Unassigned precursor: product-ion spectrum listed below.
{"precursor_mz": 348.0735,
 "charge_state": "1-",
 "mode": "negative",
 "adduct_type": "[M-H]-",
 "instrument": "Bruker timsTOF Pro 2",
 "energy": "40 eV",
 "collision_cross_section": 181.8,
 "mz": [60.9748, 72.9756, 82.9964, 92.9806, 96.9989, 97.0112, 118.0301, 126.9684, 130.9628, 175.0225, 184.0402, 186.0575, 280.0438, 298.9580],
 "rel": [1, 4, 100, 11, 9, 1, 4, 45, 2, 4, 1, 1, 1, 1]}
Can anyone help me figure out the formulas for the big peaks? 126.9684 C5H3S2-, 82.9964 C4H3S-, 72.9756 C2HOS-. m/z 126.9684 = C5H3S2-. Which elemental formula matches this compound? C17H19NO3S2. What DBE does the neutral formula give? 9. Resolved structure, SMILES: COc1ccc(C(NC(=O)CS(=O)c2cccs2)C2CC2)cc1.
